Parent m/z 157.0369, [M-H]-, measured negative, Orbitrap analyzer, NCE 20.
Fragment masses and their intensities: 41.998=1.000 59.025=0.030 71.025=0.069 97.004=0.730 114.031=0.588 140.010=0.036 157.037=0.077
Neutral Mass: 158.0440
Formula: C4H6N4O3
Precursor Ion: C4H5N4O3-
Fragments: 140.010 C4H2N3O3-; 114.031 C3H4N3O2-; 97.004 C3HN2O2-; 71.025 C2H3N2O-; 41.998 CNO-
Class: Organoheterocyclic compounds > Azoles > Imidazoles
Np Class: Alkaloids; Pseudoalkaloids; Purine alkaloids
Smiles: NC(=O)NC1NC(=O)NC1=O
Name: allantoin
Reported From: Aristolochia mollissima, Aristolochia kaempferi, Solanum lycopersicum, Rhinacanthus nasutus and 32 more
